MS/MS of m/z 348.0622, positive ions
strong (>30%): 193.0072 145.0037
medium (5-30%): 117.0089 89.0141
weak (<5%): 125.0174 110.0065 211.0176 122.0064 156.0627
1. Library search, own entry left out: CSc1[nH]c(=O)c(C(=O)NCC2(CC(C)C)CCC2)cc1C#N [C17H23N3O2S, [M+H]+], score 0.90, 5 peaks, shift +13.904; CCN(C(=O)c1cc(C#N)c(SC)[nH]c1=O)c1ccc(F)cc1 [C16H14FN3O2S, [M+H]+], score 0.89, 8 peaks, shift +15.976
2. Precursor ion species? [M+H]+
3. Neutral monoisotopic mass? 347.0540
4. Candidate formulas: C24H7F2N (+0.8 ppm), C16H11F2N3O2S (+2.6 ppm), C21H14ClNS (+4.0 ppm), C16H8F3N3O3 (+9.1 ppm); 109 CHNOPSFCl formulas within 10 ppm
5. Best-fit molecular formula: C16H11F2N3O2S
6. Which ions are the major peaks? 193.0072 C8H5N2O2S+; 145.0037 C7HN2O2+; 117.0089 C6HN2O+
7. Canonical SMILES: Fc1cc(F)cc2c1CCN2C(=O)c1cc(C#N)c(SC)[nH]c1=O
8. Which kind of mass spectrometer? Bruker timsTOF Pro 2
9. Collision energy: stepped 20/40/60 eV
10. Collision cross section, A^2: 178.7
